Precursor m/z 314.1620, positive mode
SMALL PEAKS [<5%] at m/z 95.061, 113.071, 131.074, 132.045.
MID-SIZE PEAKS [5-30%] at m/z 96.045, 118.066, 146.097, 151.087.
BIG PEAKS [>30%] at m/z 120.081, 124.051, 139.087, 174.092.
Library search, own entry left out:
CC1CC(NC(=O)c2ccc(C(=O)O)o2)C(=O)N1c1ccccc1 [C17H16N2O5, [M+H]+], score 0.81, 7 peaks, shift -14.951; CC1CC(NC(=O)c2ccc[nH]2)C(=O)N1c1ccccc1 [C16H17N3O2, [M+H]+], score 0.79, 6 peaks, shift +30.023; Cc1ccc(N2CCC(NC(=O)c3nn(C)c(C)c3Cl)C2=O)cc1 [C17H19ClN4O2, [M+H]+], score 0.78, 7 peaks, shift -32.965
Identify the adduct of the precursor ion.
[M+H]+
Which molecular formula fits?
C16H19N5O2
Which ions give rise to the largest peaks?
174.092 C11H12NO+, 139.087 C7H11N2O+, 124.051 C5H6N3O+, 120.081 C8H10N+, 118.066 C8H8N+
Tentative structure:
CC1CC(NC(=O)Cc2cnnn2C)C(=O)N1c1ccccc1
Instrument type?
Bruker timsTOF Pro 2
Energy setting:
40 eV
CCS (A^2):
177.9
